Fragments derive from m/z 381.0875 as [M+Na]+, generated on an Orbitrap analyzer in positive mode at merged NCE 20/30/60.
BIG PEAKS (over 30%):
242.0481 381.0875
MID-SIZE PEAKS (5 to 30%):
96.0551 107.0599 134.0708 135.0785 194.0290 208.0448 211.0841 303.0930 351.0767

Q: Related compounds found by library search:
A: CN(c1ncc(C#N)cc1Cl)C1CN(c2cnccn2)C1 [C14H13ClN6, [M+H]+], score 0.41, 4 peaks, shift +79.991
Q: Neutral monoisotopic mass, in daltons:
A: 358.0987
Q: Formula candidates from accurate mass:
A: C18H18N2O4S (-1.3 ppm), C12H24Cl2N4O2S (-4.0 ppm), C18H15FN2O5 (+5.0 ppm); 63 CHNOPSFCl formulas within 5 ppm
Q: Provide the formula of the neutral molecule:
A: C18H18N2O4S
Q: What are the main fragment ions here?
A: 351.0767 C17H16N2NaO3S+, 211.0841 C11H12N2NaO+
Q: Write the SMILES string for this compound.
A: S(Cc1ccc(C(=O)OC)o1)c1ncc(CO)n1Cc1ccccc1
